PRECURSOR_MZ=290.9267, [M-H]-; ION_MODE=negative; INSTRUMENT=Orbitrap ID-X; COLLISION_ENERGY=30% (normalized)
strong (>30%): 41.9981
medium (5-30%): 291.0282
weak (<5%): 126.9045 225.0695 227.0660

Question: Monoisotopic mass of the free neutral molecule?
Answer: 291.9345
Question: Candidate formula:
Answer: C7H5IN2O3
Question: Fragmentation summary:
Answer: 126.9045 I-, 41.9981 CNO-
Question: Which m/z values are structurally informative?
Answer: 126.9045 = iodide, 41.9981 = cyanate
Question: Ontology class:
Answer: Benzene and substituted derivatives / Benzoic acids and derivatives
Question: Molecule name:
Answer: 4-Iodo-3-nitrobenzamide
Question: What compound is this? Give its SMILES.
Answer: c1([N+](=O)[O-])cc(C(N)=O)ccc1I
